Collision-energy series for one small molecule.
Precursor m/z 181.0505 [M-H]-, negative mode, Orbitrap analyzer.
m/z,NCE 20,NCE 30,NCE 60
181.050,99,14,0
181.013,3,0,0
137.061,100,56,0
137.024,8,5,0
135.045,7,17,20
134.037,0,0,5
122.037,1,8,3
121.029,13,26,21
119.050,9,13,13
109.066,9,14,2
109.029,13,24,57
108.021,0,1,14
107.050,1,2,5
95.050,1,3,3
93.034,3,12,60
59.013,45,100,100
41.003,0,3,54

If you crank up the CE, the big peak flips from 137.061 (C8H9O2-) to 59.013 (C2H3O2-).
1. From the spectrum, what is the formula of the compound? C9H10O4
2. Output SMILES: O=C(O)CCc1ccc(O)c(O)c1
3. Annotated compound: Dihydrocaffeic acid
